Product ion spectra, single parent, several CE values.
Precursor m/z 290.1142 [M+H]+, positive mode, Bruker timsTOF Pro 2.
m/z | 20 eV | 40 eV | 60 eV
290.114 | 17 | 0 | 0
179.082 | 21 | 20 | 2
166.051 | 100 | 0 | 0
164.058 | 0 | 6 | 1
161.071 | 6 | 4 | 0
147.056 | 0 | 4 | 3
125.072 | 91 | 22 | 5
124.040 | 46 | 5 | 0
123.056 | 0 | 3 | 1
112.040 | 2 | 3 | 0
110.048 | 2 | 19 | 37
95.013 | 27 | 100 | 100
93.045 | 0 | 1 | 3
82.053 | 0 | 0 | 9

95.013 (C5H3O2+) becomes the base peak at high energy, while 166.051 (C8H8NO3+) holds that role at low energy.
Q: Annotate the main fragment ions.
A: 179.082 C9H11N2O2+; 166.051 C8H8NO3+; 125.072 C6H9N2O+; 124.040 C6H6NO2+; 110.048 C5H6N2O+; 95.013 C5H3O2+
Q: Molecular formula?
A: C14H15N3O4
Q: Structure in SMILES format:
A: N(C(=O)CCNC(=O)c1ccoc1)c1ccc(OC)nc1
